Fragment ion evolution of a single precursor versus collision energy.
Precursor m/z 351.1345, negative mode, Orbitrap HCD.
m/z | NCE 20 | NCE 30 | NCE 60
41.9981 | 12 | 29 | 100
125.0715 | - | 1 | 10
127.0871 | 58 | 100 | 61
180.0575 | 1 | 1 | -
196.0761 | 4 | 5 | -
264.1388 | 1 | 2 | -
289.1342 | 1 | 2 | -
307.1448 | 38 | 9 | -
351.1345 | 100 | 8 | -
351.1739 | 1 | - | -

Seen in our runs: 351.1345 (C20H19N2O4-) tops the low-energy scan, 41.9981 (CNO-) tops the high-energy scan.
Adduct	[M-H]-
Formula	C20H20N2O4
Smiles	NC(=O)C1CCN(C(=O)c2ccccc2-c2ccccc2C(=O)O)CC1
